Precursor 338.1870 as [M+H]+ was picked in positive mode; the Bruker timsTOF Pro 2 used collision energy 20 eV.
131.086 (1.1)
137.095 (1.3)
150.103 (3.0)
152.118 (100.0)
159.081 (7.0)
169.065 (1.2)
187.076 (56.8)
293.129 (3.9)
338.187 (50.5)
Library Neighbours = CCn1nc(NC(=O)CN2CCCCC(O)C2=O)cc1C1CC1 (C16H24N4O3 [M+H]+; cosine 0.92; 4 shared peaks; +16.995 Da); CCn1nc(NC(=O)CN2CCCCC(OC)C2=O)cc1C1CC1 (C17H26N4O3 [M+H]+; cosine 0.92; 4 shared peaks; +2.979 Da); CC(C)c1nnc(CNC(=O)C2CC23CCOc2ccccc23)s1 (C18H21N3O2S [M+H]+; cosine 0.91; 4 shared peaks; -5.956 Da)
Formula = C20H23N3O2
Groups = amide, benzene ring, pyridine
Smiles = c1cnc(N(C)C)c(N(C)C(=O)C2CC23CCOc2ccccc23)c1
Name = N-[2-(dimethylamino)pyridin-3-yl]-N-methyl-2,3-dihydrospiro[1-benzopyran-4,1'-cyclopropane]-3'-carboxamide
